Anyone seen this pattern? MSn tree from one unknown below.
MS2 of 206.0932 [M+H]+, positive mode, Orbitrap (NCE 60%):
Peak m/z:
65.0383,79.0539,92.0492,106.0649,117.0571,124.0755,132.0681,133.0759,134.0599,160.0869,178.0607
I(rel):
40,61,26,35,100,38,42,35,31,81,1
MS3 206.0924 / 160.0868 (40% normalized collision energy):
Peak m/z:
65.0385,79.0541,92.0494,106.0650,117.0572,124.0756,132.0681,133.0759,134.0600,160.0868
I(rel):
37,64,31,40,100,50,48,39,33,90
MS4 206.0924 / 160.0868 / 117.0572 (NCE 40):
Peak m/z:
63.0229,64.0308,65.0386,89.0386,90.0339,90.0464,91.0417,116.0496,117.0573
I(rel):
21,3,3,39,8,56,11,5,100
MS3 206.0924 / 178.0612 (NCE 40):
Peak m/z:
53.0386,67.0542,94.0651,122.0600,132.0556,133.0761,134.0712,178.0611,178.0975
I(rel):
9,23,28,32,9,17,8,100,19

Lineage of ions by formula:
C10H12N3O2+, minus CH2O2 gives C9H10N3+, minus CH3N2 gives C8H7N+
C10H12N3O2+, minus C2H4 gives C8H8N3O2+
FORMULA: C10H11N3O2
SMILES: n1(CC(=O)O)nc(C)c2cc(C)cnc21
